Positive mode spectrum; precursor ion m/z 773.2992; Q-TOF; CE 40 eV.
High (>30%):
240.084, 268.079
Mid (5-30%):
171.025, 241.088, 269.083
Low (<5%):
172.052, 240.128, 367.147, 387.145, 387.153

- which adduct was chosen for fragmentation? [2M+H]+
- What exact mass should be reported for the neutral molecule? 386.1442
- Molecular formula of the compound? C21H20F2N2O3
- Proposed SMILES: O=C(C1CCCN1C(=O)c1ccccc1OC(F)F)N1CCc2ccccc21
- Molecule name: 1-{1-[2-(difluoromethoxy)benzoyl]pyrrolidine-2-carbonyl}-2,3-dihydro-1H-indole
